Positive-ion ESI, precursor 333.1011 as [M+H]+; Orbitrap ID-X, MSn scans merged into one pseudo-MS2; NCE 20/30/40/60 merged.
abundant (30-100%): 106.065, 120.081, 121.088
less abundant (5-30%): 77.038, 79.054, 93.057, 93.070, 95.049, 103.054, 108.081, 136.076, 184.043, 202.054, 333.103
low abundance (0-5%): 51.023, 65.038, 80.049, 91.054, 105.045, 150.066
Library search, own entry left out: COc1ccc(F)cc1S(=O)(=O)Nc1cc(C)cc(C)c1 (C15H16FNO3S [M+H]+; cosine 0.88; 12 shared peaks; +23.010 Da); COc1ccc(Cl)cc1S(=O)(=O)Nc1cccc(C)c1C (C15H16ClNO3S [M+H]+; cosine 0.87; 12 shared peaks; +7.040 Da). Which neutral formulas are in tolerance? C15H16N4O3S (-1.5 ppm), C9H17N8O2PS (+1.6 ppm), C9H22Cl2N6OS (-4.4 ppm), C10H20O12 (-5.0 ppm); 36 CHNOPSFCl formulas within 5 ppm. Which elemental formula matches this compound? C15H16N4O3S. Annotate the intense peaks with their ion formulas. 121.088 C8H11N+; 120.081 C8H10N+; 106.065 C7H8N+. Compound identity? N-(3,4-DIMETHYLPHENYL)-2-METHYL-1-OXO-1H,2H-PYRROLO[1,2-D][1,2,4]TRIAZINE-7-SULFONAMIDE. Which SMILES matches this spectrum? Cc1ccc(NS(=O)(=O)c2cc3c(=O)n(C)ncn3c2)cc1C.
